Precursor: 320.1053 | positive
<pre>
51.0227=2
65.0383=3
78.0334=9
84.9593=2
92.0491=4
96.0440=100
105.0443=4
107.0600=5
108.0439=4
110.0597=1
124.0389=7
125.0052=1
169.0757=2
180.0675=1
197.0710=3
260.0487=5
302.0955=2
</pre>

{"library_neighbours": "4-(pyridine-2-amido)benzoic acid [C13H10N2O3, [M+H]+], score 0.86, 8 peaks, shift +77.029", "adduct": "[M+H]+", "formula": "C15H17N3O3S", "fragments": "260.0487 C12H10N3O2S+, 92.0491 C6H6N+, 78.0334 C5H4N+", "smiles": "CC(C)NS(=O)(=O)c1ccc(NC(=O)c2ccccn2)cc1", "instrument": "Orbitrap ID-X", "collision_energy": "NCE 60%"}
